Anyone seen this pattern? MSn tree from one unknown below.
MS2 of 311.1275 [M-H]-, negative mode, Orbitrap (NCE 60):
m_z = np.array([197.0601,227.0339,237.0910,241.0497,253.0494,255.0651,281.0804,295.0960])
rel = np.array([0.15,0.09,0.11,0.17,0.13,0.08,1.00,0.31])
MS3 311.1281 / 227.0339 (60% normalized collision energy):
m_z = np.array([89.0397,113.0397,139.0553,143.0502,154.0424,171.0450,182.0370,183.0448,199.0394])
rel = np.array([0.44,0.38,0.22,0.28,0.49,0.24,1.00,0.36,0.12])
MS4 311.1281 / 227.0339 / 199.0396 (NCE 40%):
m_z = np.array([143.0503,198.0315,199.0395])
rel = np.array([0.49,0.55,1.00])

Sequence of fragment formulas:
C19H19O4-, minus C6H12 gives C13H7O4-, minus CO gives C12H7O3-
Neutral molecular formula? C19H20O4
Exam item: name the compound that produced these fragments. nor-Dentatin
Proposed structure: C=CC(C)(C)c1c2c(c(O)c3ccc(=O)oc13)C=CC(C)(C)O2
